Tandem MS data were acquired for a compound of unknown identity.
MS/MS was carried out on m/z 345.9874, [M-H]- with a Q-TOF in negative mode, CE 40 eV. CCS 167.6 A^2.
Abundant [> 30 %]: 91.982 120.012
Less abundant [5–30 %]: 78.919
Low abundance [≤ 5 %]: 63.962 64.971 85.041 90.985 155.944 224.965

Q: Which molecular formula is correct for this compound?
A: C11H14BrN3O3S
Q: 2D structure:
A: O=C(NCCN1CCCS1(=O)=O)c1cncc(Br)c1
